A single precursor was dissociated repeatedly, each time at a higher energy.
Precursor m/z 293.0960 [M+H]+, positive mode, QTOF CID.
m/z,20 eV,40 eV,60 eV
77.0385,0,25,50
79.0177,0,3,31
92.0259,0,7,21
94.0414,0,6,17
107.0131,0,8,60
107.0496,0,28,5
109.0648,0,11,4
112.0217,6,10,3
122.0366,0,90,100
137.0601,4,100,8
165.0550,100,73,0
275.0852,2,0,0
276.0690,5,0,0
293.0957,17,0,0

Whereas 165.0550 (C9H9O3+) is the most intense fragment under gentle conditions, 122.0366 (C7H6O2+) prevails under harsh ones.
- Top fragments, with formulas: 165.0550 C9H9O3+; 137.0601 C8H9O2+; 122.0366 C7H6O2+; 112.0217 C5H6NS+; 109.0648 C7H9O+; 107.0496 C7H7O+; 94.0414 C6H6O+; 92.0259 C6H4O+
- Which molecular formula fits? C14H16N2O3S
- Can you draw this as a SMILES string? COc1cc(OC)cc(C(=O)NCc2nc(C)cs2)c1
- Compound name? 3,5-dimethoxy-N-[(4-methyl-1,3-thiazol-2-yl)methyl]benzamide
